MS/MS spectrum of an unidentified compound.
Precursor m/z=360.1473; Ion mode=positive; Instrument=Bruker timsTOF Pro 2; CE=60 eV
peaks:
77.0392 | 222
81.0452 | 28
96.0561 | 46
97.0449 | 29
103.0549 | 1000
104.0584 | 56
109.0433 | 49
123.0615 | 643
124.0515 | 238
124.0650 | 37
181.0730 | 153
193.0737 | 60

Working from [M+H]+: M = 360.1473 - 1.0073 = 359.1400 Da.
Formula: C17H18FN5O3, +1.8 ppm, RDBE 11 (one of 67 candidates at 10 ppm).
Interpretation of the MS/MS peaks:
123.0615 C8H8F+, loss of C9H11N5O3
109.0433 C7H6F+, loss of C10H13N5O3; fluorobenzyl
The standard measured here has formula C17H18FN5O3 and structure CC(NC(=O)Cn1cnc2c1c(=O)n(C)c(=O)n2C)c1ccc(F)cc1.
